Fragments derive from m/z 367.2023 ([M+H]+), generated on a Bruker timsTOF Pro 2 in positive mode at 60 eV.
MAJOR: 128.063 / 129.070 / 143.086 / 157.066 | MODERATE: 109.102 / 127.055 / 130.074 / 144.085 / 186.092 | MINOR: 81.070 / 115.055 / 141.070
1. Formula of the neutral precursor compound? C22H26N2O3
2. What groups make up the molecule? amide; imide; benzene ring
3. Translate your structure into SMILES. C1(CCNC(=O)CN2C(=O)CC3(CCc4ccccc43)C2=O)=CCCCC1
